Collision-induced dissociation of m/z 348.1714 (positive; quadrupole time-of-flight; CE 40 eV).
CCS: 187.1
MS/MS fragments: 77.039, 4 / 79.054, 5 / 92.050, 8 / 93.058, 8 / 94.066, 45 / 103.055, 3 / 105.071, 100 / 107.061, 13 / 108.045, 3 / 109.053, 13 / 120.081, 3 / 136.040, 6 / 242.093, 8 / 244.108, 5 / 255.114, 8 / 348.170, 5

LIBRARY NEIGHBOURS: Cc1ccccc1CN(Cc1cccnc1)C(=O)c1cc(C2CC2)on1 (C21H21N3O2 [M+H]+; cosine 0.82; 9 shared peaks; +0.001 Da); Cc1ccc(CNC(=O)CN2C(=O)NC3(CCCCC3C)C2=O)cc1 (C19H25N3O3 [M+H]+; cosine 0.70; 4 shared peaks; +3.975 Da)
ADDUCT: [M+H]+
NEUTRAL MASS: 347.1634
FORMULA: C21H21N3O2
FRAGMENTS: 109.053 C6H7NO+, 105.071 C8H9+, 94.066 C6H8N+
SMILES: Cc1ccccc1CN(Cc1cccnc1)C(=O)c1ccn(C)c(=O)c1
